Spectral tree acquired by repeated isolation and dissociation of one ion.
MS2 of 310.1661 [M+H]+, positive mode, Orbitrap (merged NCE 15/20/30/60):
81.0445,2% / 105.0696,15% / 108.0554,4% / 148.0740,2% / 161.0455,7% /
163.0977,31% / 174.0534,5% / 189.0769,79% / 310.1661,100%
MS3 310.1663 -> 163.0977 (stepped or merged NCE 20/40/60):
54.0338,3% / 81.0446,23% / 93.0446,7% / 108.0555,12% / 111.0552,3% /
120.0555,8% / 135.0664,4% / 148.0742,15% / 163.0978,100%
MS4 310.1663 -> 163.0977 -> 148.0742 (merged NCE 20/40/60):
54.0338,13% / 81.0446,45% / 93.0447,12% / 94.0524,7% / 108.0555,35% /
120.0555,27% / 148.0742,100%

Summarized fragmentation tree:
C17H20N5O+ -(C9H9NO)-> C8H11N4+ -(CH3)-> C7H8N4+
FORMULA: C17H19N5O
NAME: 3-{2-ETHYL-[1,2,4]TRIAZOLO[1,5-A]PYRIDIN-8-YL}-1-(2-PHENYLETHYL)UREA
SMILES: CCc1nc2c(NC(=O)NCCc3ccccc3)cccn2n1
